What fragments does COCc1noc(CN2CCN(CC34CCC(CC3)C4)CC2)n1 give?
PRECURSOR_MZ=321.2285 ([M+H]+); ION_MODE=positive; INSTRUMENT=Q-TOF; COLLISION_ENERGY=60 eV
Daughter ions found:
mz,intensity
67.0549,4
70.0663,18
77.0390,13
79.0543,13
81.0707,50
82.0656,6
84.0829,6
85.0767,5
97.0760,5
98.0846,36
99.0924,8
109.1022,100
150.1284,8
164.1435,54
178.1477,3
207.1859,23
Ion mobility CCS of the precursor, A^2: 177.0
